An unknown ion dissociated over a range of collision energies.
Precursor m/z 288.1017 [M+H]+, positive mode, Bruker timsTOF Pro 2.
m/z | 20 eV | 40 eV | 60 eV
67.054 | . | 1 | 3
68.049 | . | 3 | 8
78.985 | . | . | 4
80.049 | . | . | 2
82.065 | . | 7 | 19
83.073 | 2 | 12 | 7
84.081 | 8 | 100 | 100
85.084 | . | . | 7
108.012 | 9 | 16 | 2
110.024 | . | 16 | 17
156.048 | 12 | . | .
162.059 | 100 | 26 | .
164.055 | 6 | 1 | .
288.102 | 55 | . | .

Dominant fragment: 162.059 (C6H12NO2S+) at low energy, 84.081 (C5H10N+) at high energy.
Which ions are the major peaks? 162.059 C6H12NO2S+, 110.024 C5H4NO2+, 108.012 C2H6NO2S+, 84.081 C5H10N+, 83.073 C5H9N+, 82.065 C5H8N+. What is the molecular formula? C11H17N3O4S. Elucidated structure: Cc1cc(C(=O)NC2CCCN(S(C)(=O)=O)C2)no1. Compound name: N-(1-methanesulfonylpiperidin-3-yl)-5-methyl-1,2-oxazole-3-carboxamide.
